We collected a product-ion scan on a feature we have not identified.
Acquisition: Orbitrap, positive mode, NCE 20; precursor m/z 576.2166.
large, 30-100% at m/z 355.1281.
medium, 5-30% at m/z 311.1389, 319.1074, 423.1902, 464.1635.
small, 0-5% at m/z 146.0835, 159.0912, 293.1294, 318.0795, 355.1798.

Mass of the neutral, [M+H]+ basis: 576.2166 - 1.0073 = 575.2093 Da
Mass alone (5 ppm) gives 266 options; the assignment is C31H33N3O6S, error +0.6 ppm, RDBE 17.
Given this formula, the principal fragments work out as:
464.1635 C25H26N3O4S+, loss of C6H8O2
319.1074 C19H15N2O3+, loss of C12H19NO3S
318.0795 C16H16NO4S+, loss of C15H18N2O2
311.1389 C18H19N2O3+, loss of C13H15NO3S
293.1294 C18H17N2O2+, loss of C13H17NO4S
159.0912 C10H11N2+, loss of C21H23NO6S
Hit: zafirlukast, C31H33N3O6S, COc1cc(C(=O)NS(=O)(=O)c2ccccc2C)ccc1Cc1cn(C)c2ccc(NC(=O)OC3CCCC3)cc12
How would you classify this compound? Benzenoids > Benzene and substituted derivatives > Benzenesulfonamides
